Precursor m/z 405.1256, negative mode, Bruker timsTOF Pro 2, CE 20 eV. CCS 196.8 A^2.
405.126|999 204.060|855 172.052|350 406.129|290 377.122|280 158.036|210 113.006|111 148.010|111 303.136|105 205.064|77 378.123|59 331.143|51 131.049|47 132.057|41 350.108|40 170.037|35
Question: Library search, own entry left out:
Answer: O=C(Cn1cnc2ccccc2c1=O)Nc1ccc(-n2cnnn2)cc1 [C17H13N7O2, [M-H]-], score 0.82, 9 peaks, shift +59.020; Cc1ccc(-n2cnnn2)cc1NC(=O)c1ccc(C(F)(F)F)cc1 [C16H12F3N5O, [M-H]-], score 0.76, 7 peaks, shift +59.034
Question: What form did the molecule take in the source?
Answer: [M-H]-
Question: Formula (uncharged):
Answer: C19H18N8OS
Question: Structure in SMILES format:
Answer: c1(NC(=O)CSc2nnc(C)n2-c2ccc(C)cc2)ccc(-n2cnnn2)cc1
